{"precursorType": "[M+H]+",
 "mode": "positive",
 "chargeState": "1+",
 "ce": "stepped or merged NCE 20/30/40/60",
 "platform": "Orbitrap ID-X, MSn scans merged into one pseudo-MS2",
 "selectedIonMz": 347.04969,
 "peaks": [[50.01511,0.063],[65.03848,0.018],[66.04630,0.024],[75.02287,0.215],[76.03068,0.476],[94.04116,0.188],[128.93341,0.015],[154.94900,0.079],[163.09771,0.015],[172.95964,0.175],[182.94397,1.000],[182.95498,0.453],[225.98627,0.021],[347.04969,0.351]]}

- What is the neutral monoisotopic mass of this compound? 346.0429
- Neutral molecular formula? C15H15BrN4O
- Major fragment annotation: 182.94397 C7H4BrO+, 76.03068 C6H4+, 75.02287 C6H3+
- Which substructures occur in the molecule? amide, benzene ring, piperazine, pyrimidine, aryl bromide
- What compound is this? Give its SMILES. O=C(c1ccccc1Br)N1CCN(c2ncccn2)CC1
